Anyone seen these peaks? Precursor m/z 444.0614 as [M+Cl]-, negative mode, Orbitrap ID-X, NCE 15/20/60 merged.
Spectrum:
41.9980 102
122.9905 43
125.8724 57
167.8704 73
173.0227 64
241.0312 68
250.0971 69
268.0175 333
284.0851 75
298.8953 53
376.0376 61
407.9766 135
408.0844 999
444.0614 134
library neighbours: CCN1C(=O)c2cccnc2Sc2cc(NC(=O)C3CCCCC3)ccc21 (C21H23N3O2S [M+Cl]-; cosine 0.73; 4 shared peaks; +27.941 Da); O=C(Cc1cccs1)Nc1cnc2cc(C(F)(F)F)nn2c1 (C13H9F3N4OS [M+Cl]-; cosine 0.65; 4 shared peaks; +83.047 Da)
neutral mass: 409.0919
formula: C21H19N3O2S2
precursor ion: C21H19ClN3O2S2-
neutral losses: ClH (hydrogen chloride) to 408.0844
smiles: CC(C)N1C(=O)c2cccnc2Sc2cc(NC(=O)Cc3ccsc3)ccc21
